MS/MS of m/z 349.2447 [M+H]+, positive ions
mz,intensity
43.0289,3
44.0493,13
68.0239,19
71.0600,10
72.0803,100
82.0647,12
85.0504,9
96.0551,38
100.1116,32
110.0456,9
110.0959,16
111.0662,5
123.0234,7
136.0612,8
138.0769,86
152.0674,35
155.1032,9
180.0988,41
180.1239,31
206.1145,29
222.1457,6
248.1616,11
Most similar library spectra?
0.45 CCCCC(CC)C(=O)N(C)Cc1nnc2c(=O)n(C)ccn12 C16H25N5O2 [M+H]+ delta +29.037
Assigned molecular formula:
C16H28N8O
List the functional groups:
amide; nitrile
Title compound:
2-{cyano[4-(ethylamino)-6-(isopropylamino)-1,3,5-triazin-2-yl]amino}-N,N-diethylpropanamide
Structure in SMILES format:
CCNc1nc(NC(C)C)nc(N(C#N)C(C)C(=O)N(CC)CC)n1
Instrument:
Orbitrap ID-X
Which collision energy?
60% (normalized)
